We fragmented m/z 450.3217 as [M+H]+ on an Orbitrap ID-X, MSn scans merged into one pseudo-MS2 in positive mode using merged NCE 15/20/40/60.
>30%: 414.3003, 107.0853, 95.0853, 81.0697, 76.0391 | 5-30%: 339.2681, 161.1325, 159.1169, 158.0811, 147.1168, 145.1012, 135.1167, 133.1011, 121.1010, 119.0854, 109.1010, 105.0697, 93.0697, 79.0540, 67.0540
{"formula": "C26H43NO5", "class": "Bile acids, alcohols and derivatives", "smiles": "N(CC(=O)O)C(=O)CCC(C)C1CCC2C3CCC4CC(O)CCC4(C)C3CC(O)C12C", "name": "Glycodeoxycholic acid", "reported_from": "Streptomyces nigra, Caenorhabditis elegans"}
